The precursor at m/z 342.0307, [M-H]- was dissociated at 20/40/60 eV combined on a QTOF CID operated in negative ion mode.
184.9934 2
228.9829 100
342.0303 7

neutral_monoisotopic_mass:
343.0378
Identify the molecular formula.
C15H15Cl2NO4
What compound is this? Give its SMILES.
O=C(O)C1COCCN1C(=O)C1CC1c1ccc(Cl)cc1Cl
